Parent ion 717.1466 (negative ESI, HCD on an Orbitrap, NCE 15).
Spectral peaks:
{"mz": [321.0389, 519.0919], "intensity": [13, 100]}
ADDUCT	[M-H]-
FORMULA	C36H30O16
RDBE	22
CLASS	2-arylbenzofuran flavonoids
NP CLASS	Shikimates and Phenylpropanoids > Lignans > Neolignans
SMILES	Oc1ccc(C2Oc3c(O)ccc(C=CC(=O)OC(Cc4ccc(O)c(O)c4)C(=O)O)c3C2C(=O)OC(Cc2ccc(O)c(O)c2)C(=O)O)cc1O
NAME	Salvianolic acid B
MAIN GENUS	Salvia
